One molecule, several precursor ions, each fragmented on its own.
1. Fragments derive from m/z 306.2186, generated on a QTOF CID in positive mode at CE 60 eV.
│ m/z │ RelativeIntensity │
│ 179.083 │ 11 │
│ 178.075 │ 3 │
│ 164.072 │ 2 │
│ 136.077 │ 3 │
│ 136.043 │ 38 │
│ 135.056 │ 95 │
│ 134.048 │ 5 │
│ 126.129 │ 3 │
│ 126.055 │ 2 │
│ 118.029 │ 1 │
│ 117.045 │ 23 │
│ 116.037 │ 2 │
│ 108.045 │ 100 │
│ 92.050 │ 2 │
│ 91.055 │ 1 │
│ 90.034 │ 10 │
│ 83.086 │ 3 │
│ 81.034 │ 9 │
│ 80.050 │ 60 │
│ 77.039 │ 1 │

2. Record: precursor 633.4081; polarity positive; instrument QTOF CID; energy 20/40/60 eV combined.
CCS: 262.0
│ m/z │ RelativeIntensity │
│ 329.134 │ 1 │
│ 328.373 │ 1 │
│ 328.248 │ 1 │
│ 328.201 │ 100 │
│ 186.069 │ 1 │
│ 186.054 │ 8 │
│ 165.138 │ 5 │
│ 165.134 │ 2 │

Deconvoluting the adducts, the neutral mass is 305.2113 from 306.2186 as [M+H]+; 305.2094 from 633.4081 as [2M+Na]+.
Question: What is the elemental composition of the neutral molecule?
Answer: C17H27N3O2
Question: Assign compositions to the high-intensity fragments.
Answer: from the [M+H]+ precursor, 179.083 C9H11N2O2+; 135.056 C7H7N2O+; 117.045 C7H5N2+; 108.045 C6H6NO+; 80.050 C5H6N+
Question: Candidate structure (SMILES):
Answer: CCOc1cccc(CC(=O)NCCN2CCCC2(C)C)n1
